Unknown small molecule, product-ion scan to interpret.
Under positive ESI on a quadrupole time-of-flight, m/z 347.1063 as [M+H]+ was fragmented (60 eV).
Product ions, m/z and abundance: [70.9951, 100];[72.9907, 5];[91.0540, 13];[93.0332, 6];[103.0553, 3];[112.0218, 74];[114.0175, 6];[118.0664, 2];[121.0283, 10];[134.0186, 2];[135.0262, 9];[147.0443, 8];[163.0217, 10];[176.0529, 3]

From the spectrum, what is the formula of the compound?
C17H18N2O4S
Top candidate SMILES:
Cc1nc(COc2cccc(C(=O)N3CCC(C(=O)O)C3)c2)cs1
